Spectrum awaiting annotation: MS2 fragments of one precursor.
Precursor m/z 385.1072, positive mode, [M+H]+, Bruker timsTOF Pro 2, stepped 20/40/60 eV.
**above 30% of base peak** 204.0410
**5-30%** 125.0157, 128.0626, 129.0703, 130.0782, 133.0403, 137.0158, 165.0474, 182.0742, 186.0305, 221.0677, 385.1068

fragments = 204.0410 C9H6N3O3+, 165.0474 C10H10Cl+, 130.0782 C10H10+
diagnostic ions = 125.0157 = chlorobenzyl
formula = C19H17ClN4O3
rdbe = 13
smiles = Cc1cc(C(=O)NCC2(c3cccc(Cl)c3)CC2)nc2nc(O)[nH]c(=O)c12
